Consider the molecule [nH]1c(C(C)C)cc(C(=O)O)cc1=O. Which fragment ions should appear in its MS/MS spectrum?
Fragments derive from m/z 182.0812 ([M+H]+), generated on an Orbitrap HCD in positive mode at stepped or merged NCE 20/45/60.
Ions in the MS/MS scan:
65.0383; 3,
77.0383; 3,
91.0540; 17,
93.0697; 12,
95.0489; 5,
108.0807; 3 [C7H10N+],
116.0493; 3 [C8H6N+],
118.0650; 9 [C8H8N+],
119.0490; 4 [C8H7O+],
120.0442; 2 [C7H6NO+],
139.0263; 3 [C6H5NO3+],
146.0600; 2 [C9H8NO+],
148.0391; 3 [C8H6NO2+],
166.0499; 25 [C8H8NO3+],
167.0577; 13 [C8H9NO3+],
182.0811; 100 [C9H12NO3+]
